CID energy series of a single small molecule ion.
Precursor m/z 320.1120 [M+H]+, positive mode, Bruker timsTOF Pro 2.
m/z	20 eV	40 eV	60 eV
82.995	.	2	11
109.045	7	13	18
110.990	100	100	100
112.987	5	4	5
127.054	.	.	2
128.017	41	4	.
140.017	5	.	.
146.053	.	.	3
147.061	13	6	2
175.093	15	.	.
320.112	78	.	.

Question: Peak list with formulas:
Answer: 175.093 C12H12F+, 147.061 C10H8F+, 128.017 C5H6NOS+, 110.990 C5H3OS+, 109.045 C7H6F+, 82.995 C4H3S+
Question: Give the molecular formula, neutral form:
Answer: C17H18FNO2S
Question: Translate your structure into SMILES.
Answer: O=C(NCC1(c2ccc(F)cc2)CCOCC1)c1cccs1
